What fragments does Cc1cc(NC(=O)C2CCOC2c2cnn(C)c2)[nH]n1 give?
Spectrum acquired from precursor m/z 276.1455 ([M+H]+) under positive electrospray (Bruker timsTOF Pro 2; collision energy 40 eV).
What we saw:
83.061 104
95.061 339
97.029 84
98.072 662
108.056 92
109.077 89
123.092 160
124.051 999
133.076 238
135.092 118
148.088 279
151.087 92
153.103 183
161.071 99
176.082 204
190.109 84
